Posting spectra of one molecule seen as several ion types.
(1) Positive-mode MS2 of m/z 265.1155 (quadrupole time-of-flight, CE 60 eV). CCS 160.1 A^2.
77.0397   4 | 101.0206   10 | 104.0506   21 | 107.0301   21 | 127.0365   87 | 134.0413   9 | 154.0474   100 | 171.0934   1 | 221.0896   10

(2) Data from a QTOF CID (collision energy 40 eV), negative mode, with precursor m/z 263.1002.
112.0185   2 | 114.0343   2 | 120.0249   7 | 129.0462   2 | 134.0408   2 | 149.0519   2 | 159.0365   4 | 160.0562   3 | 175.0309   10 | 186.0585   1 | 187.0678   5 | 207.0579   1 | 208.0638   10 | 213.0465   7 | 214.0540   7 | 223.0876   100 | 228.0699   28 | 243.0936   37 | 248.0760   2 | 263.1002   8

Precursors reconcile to 264.1082 from 265.1155 as [M+H]+, 264.1075 from 263.1002 as [M-H]-.
- Give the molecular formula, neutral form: C14H14F2N2O
- Peak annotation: from the [M+H]+ precursor, 221.0896 C12H11F2N2+, 127.0365 C7H5F2+
- Connectivity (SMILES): CCc1nc(-c2ccc(C(F)F)cc2)[nH]c(=O)c1C
